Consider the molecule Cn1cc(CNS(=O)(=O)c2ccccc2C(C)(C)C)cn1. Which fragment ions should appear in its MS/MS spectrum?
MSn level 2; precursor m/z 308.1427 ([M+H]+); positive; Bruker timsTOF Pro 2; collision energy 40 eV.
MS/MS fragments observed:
peaks:
- {moz: 68.049, ab: 0.04}
- {moz: 69.045, ab: 0.03, label: "C3H5N2+"}
- {moz: 83.060, ab: 0.28, label: "C4H7N2+"}
- {moz: 91.054, ab: 0.44}
- {moz: 95.061, ab: 1.00, label: "C5H7N2+"}
- {moz: 96.056, ab: 0.22, label: "C4H6N3+"}
- {moz: 105.070, ab: 0.06}
- {moz: 110.072, ab: 0.47, label: "C5H8N3+"}
CCS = 178.3
